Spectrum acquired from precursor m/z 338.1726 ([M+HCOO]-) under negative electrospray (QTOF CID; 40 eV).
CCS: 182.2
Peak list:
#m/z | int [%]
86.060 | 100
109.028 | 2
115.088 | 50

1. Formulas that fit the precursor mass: C8H23N9OS (-0.8 ppm), C15H23N3O3 (+1.6 ppm), C12H24FN3O4 (-2.3 ppm), C8H20FN9O2 (+6.8 ppm); 14 CHNOPSFCl formulas within 10 ppm
2. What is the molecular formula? C15H23N3O3
3. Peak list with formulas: 115.088 C5H11N2O-; 86.060 C4H8NO-
4. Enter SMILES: C(NC(=O)NCC(C)(C)C(N)=O)c1ccccc1OCC
